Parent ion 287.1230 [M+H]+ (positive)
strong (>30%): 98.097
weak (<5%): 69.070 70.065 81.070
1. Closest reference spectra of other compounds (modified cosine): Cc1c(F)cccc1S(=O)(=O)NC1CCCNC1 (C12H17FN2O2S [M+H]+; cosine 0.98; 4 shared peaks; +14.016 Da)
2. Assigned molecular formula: C13H19FN2O2S
3. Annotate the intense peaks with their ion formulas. 98.097 C6H12N+, 81.070 C6H9+, 69.070 C5H9+
4. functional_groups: secondary amine; sulfonamide; benzene ring; aryl fluoride
5. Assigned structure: CN(C1CCCNCC1)S(=O)(=O)c1cccc(F)c1
6. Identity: N-(azepan-4-yl)-3-fluoro-N-methylbenzene-1-sulfonamide
7. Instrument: Bruker timsTOF Pro 2
8. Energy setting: 40 eV
9. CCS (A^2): 161.8
